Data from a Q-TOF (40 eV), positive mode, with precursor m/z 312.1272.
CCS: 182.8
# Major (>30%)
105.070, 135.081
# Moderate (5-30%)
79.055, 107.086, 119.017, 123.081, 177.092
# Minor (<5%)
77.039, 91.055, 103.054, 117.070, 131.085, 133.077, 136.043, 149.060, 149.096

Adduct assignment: [M+H]+
What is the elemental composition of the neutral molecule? C15H21NO4S
Which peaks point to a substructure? 77.039 = phenyl
Structure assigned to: 3-(3,5-dimethylphenoxy)-N-(1,1-dioxo-1lambda6-thiolan-3-yl)propanamide
Structure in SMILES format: c1(OCCC(=O)NC2CCS(=O)(=O)C2)cc(C)cc(C)c1
